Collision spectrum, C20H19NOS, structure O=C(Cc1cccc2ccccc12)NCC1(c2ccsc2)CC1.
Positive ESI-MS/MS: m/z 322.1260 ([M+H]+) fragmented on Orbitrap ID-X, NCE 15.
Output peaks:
137.0419 ... 9, 141.0697 ... 15, 154.0683 ... 100, 186.0913 ... 29, 322.1259 ... 26
